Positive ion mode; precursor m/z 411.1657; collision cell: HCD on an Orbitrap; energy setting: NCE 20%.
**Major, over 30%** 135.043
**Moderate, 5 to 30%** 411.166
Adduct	[M+H]+
Formula	C21H22N4O5
Precursor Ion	C21H23N4O5+
Groups	amide; benzene ring; pyridine; pyrimidine
Smiles	CC(C)(C)NC(=O)Cn1c(=O)n(Cc2ccc3c(c2)OCO3)c(=O)c2ncccc21
